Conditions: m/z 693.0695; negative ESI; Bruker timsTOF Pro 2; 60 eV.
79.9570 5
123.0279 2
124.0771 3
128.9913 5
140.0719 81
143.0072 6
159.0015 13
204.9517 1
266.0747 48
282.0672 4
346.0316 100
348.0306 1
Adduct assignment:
[2M-H]-
Candidate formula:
C14H15ClFNO4S
Functional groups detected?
carboxylic acid; sulfonamide; benzene ring; pyrrolidine; aryl fluoride; aryl chloride
SMILES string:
O=C(O)C1CC2CCC1N2S(=O)(=O)Cc1ccc(Cl)c(F)c1
